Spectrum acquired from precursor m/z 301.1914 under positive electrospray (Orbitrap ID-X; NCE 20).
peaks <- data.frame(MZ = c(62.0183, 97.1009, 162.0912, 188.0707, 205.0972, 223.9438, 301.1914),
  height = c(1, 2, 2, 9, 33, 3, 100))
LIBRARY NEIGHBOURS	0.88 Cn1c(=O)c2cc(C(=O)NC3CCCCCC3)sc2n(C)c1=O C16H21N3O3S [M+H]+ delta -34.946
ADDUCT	[M+H]+
CANDIDATE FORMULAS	C18H24N2O2 (+1.2 ppm), C13H27F3N2S (-1.9 ppm), C8H22F2N8O2 (+2.5 ppm), C13H25ClN6 (+4.0 ppm); 12 CHNOPSFCl formulas within 5 ppm
FORMULA	C18H24N2O2
NAME	N-CYCLOHEPTYL-1-ETHYL-2-OXO-2,3-DIHYDRO-1H-INDOLE-5-CARBOXAMIDE
SMILES	CCN1C(=O)Cc2cc(C(=O)NC3CCCCCC3)ccc21
